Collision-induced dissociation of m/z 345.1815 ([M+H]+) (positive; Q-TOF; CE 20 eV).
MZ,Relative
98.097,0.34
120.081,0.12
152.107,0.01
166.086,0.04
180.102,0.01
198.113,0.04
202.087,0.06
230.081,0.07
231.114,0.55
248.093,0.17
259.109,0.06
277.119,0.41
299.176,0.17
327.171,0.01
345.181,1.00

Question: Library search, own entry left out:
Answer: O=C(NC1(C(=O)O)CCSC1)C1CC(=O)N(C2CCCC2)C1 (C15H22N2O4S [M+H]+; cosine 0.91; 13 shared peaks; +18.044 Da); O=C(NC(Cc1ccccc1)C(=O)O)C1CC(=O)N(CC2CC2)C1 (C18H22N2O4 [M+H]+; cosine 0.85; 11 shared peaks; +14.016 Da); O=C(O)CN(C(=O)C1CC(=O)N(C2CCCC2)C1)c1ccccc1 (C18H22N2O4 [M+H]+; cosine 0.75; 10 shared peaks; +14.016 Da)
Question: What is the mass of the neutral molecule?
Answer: 344.1736
Question: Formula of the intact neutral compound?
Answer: C19H24N2O4
Question: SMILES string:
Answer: O=C(NC(Cc1ccccc1)C(=O)O)C1CC(=O)N(C2CCCC2)C1
